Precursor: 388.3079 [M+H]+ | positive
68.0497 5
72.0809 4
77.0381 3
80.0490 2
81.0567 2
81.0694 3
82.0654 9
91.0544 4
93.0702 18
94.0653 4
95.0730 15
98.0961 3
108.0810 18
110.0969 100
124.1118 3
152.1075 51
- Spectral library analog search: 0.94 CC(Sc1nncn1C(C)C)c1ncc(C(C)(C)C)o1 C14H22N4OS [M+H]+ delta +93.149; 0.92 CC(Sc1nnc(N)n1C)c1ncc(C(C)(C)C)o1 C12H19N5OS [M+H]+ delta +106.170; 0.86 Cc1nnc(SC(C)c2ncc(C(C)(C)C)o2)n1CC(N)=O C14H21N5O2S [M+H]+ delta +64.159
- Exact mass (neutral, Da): 387.2998
- Formula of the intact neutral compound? C22H37N5O
- Note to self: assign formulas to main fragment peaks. 152.1075 C9H14NO+, 110.0969 C7H12N+, 93.0702 C7H9+
- Determine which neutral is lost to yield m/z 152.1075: C13H24N4
- SMILES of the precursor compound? CCN1CCCC(CN(C)C(C)c2ncc(C(C)(C)C)o2)C1c1cnn(C)c1
- MS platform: Bruker timsTOF Pro 2
- Energy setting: 60 eV
- Collision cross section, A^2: 200.4
